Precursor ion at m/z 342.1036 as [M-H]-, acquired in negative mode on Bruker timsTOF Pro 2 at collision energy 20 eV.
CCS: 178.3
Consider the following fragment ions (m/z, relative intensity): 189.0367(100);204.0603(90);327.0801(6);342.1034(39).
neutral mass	343.1103
candidate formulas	C16H14F5N3 (+0.3 ppm), C16H17N5O2S (+1.7 ppm), C15H19ClFN3O3 (+2.9 ppm), C14H22N3O3PS (-3.1 ppm), C11H17F4N5OS (+5.5 ppm); 71 CHNOPSFCl formulas within 10 ppm
formula	C16H17N5O2S
groups	urea, thioether, benzene ring, pyrazole
smiles	CSc1cnn(-c2ccccc2)c1NC(=O)NCc1ncoc1C
